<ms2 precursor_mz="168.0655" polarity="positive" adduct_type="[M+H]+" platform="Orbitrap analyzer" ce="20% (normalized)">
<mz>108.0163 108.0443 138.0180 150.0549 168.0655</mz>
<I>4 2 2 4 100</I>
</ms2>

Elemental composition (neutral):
C8H9NO3
What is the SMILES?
Cc1cc(=O)[nH]c(C)c1C(=O)O
